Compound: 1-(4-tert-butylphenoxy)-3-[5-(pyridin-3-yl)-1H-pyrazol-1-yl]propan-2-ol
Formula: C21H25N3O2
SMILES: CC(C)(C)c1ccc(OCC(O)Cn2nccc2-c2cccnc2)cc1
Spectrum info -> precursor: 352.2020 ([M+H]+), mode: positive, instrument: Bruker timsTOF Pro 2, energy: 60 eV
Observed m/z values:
```text
158.072 : 100 [C9H8N3+]
186.104 : 23 [C11H12N3+]
131.061 : 8
117.058 : 5
202.099 : 4 [C11H12N3O+]
146.072 : 4 [C8H8N3+]
143.072 : 2
118.067 : 2
```
